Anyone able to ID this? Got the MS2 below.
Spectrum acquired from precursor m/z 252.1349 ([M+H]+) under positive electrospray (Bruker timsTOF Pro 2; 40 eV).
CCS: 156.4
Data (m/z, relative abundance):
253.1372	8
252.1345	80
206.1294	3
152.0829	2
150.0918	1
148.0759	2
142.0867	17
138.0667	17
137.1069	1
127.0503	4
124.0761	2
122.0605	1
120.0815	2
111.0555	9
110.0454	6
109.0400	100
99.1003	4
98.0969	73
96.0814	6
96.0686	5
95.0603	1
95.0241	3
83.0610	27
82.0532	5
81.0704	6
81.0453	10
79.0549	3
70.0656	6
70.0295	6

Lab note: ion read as [M+H]+, so M = 252.1349 - 1.0073 = 251.1276 Da.
10 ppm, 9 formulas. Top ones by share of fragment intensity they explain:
C9H18FN3O4 -2.0 ppm, 46%
C12H17N3O3 +2.5 ppm, 91%
C10H14FN7 -7.4 ppm, 43%
In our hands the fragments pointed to C12H17N3O3: +2.5 ppm, RDBE 6.
Product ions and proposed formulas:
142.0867 C7H12NO2+, loss of C5H6N2O
138.0667 C6H8N3O+, loss of C6H10O2
111.0555 C5H7N2O+, loss of C7H11NO2
109.0400 C5H5N2O+, loss of C7H13NO2
98.0969 C6H12N+, loss of C6H6N2O3
83.0610 C4H7N2+, loss of C8H11NO3
81.0453 C4H5N2+, loss of C8H13NO3
Cleaved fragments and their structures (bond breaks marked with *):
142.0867 *N1CCCC(C)(C(=O)O)C1
111.0555 *C(=O)c1cncn1C
109.0400 *C(=O)c1cncn1C
98.0969 *N1CCCC(*)(C)C1
The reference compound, Cn1cncc1C(=O)N1CCCC(C)(C(=O)O)C1, has the formula C12H17N3O3.
